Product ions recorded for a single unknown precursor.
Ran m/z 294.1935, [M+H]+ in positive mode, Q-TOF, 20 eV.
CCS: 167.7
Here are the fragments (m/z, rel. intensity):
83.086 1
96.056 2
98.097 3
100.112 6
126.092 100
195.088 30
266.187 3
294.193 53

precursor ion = C14H24N5O2+
formula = C14H23N5O2
smiles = COC1CN(C(=O)N2CCCCC2C)CC1c1c[nH]nn1
